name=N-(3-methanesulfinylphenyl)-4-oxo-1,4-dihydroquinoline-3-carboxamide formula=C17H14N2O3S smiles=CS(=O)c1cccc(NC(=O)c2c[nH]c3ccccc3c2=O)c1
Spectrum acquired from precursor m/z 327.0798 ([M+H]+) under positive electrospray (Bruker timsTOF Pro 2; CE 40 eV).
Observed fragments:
93.0579, 3 "C6H7N+"; 116.0499, 9 "C8H6N+"; 128.0499, 3 "C9H6N+"; 144.0450, 12 "C9H6NO+"; 156.0484, 6 "C7H10NOS+"; 172.0400, 100 "C10H6NO2+"; 246.0795, 3 "C16H10N2O+"; 294.0462, 6 "C16H10N2O2S+"
CCS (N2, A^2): 169.0
